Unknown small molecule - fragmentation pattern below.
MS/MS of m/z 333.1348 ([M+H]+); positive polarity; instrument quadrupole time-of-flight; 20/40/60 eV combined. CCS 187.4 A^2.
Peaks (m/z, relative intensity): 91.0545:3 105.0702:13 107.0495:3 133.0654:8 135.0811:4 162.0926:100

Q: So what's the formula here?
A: C19H16N4O2
Q: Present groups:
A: tertiary amine; nitrile; benzene ring
Q: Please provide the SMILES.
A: c1cccc2c1CN(Cc1nnc(-c3ccc(C#N)cc3)o1)CCO2
Q: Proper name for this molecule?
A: 4-{5-[(2,3,4,5-tetrahydro-1,4-benzoxazepin-4-yl)methyl]-1,3,4-oxadiazol-2-yl}benzonitrile
